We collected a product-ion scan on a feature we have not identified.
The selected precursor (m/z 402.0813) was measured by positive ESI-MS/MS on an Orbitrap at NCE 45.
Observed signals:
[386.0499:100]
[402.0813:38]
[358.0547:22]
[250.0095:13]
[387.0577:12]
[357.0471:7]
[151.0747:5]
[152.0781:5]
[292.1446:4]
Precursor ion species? [M+H]+
What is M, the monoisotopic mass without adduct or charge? 401.0739
Write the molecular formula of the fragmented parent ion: C19H21BrN3O2+
Assign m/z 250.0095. C11H11BrN2+
What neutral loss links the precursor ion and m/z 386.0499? CH4
Q: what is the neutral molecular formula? C19H20BrN3O2
Substructures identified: methoxy, aniline nitrogen, benzene ring, pyridine, aryl bromide
Proposed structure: c1(Br)cc(C)c2nc(C)cc(Nc3ccc(OC)c(OC)c3)c2c1N
